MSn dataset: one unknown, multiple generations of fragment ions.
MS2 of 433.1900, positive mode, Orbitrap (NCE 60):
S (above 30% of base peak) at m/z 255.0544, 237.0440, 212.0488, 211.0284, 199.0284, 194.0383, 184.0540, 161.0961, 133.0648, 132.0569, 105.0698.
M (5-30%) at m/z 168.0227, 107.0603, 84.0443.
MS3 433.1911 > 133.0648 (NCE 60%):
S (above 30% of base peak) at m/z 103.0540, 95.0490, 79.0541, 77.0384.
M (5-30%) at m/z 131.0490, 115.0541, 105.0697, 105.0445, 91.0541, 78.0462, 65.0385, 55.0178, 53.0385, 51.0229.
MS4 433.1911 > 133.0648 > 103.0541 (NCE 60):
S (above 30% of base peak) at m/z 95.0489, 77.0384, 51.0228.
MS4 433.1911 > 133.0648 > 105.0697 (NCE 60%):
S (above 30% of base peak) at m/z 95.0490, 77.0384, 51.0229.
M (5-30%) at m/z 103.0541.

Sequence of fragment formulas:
C21H29N4O4S+ -(C12H20N4O3S)-> C9H9O+ -(CH2O)-> C8H7+
C21H29N4O4S+ -(C12H20N4O3S)-> C9H9O+ -(CO)-> C8H9+
1. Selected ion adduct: [M+H]+
2. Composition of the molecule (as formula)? C21H28N4O4S
3. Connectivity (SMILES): CCc1ccc(OCC(O)Cn2c(SC(C)CC)nc3c2c(=O)[nH]c(=O)n3C)cc1
